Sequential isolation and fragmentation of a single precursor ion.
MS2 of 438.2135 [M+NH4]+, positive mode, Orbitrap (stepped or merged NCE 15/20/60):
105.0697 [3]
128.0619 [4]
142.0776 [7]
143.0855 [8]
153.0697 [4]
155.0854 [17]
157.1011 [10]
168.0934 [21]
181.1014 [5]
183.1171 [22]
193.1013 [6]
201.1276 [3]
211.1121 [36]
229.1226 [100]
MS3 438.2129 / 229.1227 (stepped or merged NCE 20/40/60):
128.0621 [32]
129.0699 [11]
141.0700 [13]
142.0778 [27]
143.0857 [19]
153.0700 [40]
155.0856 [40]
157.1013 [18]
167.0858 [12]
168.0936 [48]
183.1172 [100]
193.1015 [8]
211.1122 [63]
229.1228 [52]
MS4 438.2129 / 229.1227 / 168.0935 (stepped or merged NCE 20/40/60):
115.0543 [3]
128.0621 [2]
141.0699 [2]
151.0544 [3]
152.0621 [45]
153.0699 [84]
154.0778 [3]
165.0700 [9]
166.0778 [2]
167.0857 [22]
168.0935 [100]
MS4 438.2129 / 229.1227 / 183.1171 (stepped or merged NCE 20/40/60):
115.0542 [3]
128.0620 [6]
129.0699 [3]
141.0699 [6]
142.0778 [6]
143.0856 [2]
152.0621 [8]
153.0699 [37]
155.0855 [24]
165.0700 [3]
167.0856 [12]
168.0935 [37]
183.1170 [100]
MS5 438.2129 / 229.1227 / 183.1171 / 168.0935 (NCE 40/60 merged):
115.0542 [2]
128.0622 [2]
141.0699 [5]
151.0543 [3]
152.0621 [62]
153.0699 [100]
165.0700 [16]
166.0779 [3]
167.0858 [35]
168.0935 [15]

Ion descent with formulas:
C22H32NO8+, minus C7H15NO6 gives C15H17O2+, minus CH2O2 gives C14H15+, minus CH3 gives C13H12+
{"formula": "C22H28O8", "smiles": "C=C1C(=O)OC2C=C(C)C(OC(C)=O)CC=C(C)CC(OC(=O)C(=CCO)CO)C12", "main_family": "Asteraceae"}
